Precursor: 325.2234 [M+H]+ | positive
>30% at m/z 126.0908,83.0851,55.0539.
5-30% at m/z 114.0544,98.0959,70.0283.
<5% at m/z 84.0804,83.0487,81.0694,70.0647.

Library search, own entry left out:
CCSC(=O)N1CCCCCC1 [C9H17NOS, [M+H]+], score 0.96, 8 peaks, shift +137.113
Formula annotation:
C16H28N4O3
Precursor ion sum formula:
C16H29N4O3+
Top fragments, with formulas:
126.0908 C7H12NO+, 83.0851 C6H11+, 55.0539 C4H7+
Seeing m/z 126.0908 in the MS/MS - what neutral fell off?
C9H17N3O2
Which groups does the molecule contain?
urea; piperazine; morpholine
Enter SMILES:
C1COCCN1C(=O)N1CCN(C(=O)N2CCCCCC2)CC1
Instrument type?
Orbitrap ID-X
CE:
60% (normalized)
